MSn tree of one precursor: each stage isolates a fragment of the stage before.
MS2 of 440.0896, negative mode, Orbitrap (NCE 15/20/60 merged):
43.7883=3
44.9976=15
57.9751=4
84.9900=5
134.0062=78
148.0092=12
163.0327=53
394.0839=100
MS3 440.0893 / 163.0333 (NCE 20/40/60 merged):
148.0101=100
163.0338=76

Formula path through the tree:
C19H17F3N3O4S-, minus C11H10F3NO4 gives C8H7N2S-
{"adduct": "[M+HCOO]-", "formula": "C18H16F3N3O2S", "smiles": "CN(CC(=O)NCc1ccc(OC(F)(F)F)cc1)c1nc2ccccc2s1"}
